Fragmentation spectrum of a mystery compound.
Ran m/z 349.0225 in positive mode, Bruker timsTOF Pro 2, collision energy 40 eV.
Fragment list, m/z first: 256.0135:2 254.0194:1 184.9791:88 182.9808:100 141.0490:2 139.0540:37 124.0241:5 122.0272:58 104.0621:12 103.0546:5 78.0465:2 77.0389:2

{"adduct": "[M+H]+", "formula": "C12H17BrN2O3S", "smiles": "Cc1ccc(CC(=O)NCCNS(C)(=O)=O)cc1Br"}
